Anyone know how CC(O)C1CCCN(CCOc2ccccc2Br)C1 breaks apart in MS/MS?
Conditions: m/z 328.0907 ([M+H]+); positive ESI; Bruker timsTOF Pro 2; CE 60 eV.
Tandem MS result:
intense [30-100%] at m/z 96.0811 [C6H10N+]	86.0601 [C4H8NO+]	82.0653 [C5H8N+]	84.0809 [C5H10N+]	120.0574 [C8H8O+]	110.0966 [C7H12N+]	91.0546 [C7H7+]	72.0809 [C4H10N+]	83.0727 [C5H9N+].
moderate [5-30%] at m/z 70.0651 [C4H8N+]	92.0620 [C7H8+]	68.0494 [C4H6N+].
CCS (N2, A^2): 164.5
